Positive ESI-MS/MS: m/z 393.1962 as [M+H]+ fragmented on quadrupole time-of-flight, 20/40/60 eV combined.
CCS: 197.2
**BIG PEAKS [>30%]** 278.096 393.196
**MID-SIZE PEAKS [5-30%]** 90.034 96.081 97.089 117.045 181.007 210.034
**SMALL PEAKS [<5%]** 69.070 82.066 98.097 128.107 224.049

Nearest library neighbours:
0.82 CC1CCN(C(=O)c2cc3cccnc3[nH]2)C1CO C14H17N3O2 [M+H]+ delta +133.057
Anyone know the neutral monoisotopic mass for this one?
392.1882
Top-ranked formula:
C19H28N4O3S
Formula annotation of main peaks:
278.096 C13H16N3O2S+; 224.049 C9H10N3O2S+; 181.007 C7H5N2O2S+; 128.107 C7H14NO+; 117.045 C7H5N2+; 97.089 C6H11N+; 96.081 C6H10N+; 90.034 C6H4N+
Give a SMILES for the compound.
c1(S(=O)(=O)N2CCC(CN3CC(C)OC(C)C3)CC2)cnc(C)c(C#N)c1
